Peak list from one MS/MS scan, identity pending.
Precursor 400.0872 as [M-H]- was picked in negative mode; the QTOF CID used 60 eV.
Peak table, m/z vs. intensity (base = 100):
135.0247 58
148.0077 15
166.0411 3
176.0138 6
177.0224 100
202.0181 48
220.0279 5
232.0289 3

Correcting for [M-H]-, the parent compound comes out at 400.0872 + 1.0073 = 401.0945 Da.
Of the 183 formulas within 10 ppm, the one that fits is C20H17ClFN3O3 (+0.6 ppm, RDBE 13).
Product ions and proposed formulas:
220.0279 C10H7ClN3O-, loss of C10H9FO2
202.0181 C10H5ClN3-, loss of C10H11FO3
177.0224 C9H6ClN2-, loss of C11H10FNO3
135.0247 C8H4FO-, loss of C12H12ClN3O2
It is methyl 3-{[3-(4-chlorophenyl)-1H-pyrazol-4-yl]formamido}-2-(4-fluorophenyl)propanoate, C20H17ClFN3O3; SMILES string COC(=O)C(CNC(=O)c1c[nH]nc1-c1ccc(Cl)cc1)c1ccc(F)cc1.
